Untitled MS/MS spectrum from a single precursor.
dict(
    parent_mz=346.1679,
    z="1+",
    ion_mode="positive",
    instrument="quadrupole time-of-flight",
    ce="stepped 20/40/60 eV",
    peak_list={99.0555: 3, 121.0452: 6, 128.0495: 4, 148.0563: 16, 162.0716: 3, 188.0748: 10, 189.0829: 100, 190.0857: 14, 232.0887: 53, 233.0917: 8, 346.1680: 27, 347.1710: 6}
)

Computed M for [M+H]+: 346.1679 - 1.0073 = 345.1606
Within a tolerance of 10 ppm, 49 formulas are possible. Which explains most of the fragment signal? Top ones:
C17H20FN5O2 +1.5 ppm, 97%
C10H28N5O4PS +1.9 ppm, 89%
C12H23N7O3S +6.7 ppm, 89%
Top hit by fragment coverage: C17H20FN5O2 [+1.5 ppm, RDBE 10]
Annotated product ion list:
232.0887 C12H11FN3O+, loss of C5H10N2O
189.0829 C11H10FN2+, loss of C6H11N3O2
188.0748 C11H9FN2+, loss of C6H12N3O2
Compound: N-[(3-fluorophenyl)(1-methyl-1H-imidazol-2-yl)methyl]-5-oxo-1,4-diazepane-1-carboxamide. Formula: C17H20FN5O2. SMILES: Cn1ccnc1C(NC(=O)N1CCNC(=O)CC1)c1cccc(F)c1.
